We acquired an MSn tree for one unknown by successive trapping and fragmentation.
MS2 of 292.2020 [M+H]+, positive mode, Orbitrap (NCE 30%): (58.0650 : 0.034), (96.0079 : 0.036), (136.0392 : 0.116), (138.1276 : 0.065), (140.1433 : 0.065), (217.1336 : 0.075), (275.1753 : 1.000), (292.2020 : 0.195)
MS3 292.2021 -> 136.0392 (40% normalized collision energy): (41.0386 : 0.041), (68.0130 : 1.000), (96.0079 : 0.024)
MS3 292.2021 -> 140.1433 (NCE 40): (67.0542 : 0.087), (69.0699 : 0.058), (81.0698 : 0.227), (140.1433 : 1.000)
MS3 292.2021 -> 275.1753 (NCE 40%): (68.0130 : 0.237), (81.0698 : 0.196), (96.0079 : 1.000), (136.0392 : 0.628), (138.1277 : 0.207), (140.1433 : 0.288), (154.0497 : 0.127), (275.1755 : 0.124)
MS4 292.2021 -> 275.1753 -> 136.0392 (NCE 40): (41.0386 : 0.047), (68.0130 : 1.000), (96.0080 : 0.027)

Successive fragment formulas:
C16H26N3O2+ -(C9H20N2)-> C7H6NO2+
C16H26N3O2+ -(C7H8N2O2)-> C9H18N+
C16H26N3O2+ -(H3N)-> C16H23N2O2+ -(C9H17N)-> C7H6NO2+
Question: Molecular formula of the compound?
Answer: C16H25N3O2
Question: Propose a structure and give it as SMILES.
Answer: C1CCCC2(C1)CCN(C(=O)c1conc1C(C)(C)N)C2
